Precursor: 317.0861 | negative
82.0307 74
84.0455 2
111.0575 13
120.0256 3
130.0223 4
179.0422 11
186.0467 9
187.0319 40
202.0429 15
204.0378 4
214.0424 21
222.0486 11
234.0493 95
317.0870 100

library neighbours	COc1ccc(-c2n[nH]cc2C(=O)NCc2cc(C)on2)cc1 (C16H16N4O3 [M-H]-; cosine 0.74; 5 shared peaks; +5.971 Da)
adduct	[M-H]-
candidate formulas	C10H18N6O2S2 (+0.3 ppm), C15H12F2N4O2 (+1.7 ppm), C9H15ClN8O3 (-6.9 ppm); 69 CHNOPSFCl formulas within 10 ppm
formula	C15H12F2N4O2
fragments	234.0493 C11H6F2N3O-, 222.0486 C10H6F2N3O-, 214.0424 C11H5FN3O-, 204.0378 C10H4F2N3-, 187.0319 C10H4FN2O-, 186.0467 C10H5FN3-, 179.0422 C9H5F2N2-
smiles	Cc1cc(CNC(=O)c2c[nH]nc2-c2c(F)cccc2F)no1
instrument	Bruker timsTOF Pro 2
collision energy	20/40/60 eV combined
ccs	172.6
